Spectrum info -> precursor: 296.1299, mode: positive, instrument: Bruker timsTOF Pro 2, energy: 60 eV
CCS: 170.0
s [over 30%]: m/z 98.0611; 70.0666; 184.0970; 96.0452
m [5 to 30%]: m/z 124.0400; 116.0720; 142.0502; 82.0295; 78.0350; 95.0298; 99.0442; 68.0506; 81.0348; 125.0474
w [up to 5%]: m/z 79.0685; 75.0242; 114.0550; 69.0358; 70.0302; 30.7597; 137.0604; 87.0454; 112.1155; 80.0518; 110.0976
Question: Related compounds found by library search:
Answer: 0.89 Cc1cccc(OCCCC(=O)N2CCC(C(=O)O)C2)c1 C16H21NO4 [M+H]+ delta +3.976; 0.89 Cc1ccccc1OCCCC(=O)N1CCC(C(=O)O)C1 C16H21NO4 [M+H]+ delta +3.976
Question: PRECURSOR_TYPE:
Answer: [M+H]+
Question: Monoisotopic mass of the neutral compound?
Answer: 295.1220
Question: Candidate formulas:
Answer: C15H18FNO4 (+2.2 ppm), C10H18F5NO3 (+6.6 ppm), C12H22FNO4S (-9.3 ppm); 26 CHNOPSFCl formulas within 10 ppm
Question: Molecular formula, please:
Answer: C15H18FNO4
Question: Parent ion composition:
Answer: C15H19FNO4+
Question: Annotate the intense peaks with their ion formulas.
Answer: 142.0502 C6H8NO3+; 125.0474 C6H7NO2+; 116.0720 C5H10NO2+; 99.0442 C5H7O2+; 98.0611 C5H8NO+; 95.0298 C6H4F+; 70.0666 C4H8N+; 68.0506 C4H6N+
Question: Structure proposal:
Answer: O=C(O)C1CCN(C(=O)CCCOc2cccc(F)c2)C1
